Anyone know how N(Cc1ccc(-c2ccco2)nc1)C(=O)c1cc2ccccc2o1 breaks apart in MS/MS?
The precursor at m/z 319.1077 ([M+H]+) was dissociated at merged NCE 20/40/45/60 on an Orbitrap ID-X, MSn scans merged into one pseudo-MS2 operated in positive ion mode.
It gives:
51.023 (100), 53.039 (39), 77.038 (376), 89.038 (191), 95.049 (251), 102.046 (42), 103.054 (358), 105.045 (96), 130.065 (363), 131.049 (219), 145.028 (252), 148.112 (42), 158.060 (999), 301.097 (91), 319.107 (682)
